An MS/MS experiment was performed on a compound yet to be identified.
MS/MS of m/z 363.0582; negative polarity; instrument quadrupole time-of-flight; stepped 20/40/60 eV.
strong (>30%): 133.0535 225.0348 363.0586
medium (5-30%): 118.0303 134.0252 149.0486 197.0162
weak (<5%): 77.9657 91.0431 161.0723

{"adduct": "[M-H]-", "neutral_mass": "364.0648", "precursor_ion": "C17H16ClN2O3S-", "fragments": "118.0303 C7H4NO-, 91.0431 C6H5N-", "formula": "C17H17ClN2O3S", "rdbe": "10", "groups": "amide; sulfonamide; benzene ring; aryl chloride", "smiles": "CC(=O)Nc1ccc(S(=O)(=O)N2CCC2c2ccc(Cl)cc2)cc1"}
